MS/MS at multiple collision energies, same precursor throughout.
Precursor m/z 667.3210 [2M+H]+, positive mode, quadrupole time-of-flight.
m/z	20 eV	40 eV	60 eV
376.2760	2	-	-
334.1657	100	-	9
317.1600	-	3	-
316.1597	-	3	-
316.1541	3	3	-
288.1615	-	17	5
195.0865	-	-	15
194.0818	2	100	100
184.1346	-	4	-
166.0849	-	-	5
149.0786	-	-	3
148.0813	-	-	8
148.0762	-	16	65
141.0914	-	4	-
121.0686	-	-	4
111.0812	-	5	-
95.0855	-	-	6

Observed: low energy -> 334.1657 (C18H24NO5+) base peak; high energy -> 194.0818 (C10H12NO3+) base peak.
Question: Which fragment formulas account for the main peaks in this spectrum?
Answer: 334.1657 C18H24NO5+, 288.1615 C17H22NO3+, 194.0818 C10H12NO3+, 148.0762 C9H10NO+
Question: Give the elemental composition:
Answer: C18H23NO5
Question: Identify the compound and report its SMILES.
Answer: c1ccc2c(c1)C(C(=O)O)N(C(=O)CCC1CCOCC1)CCO2
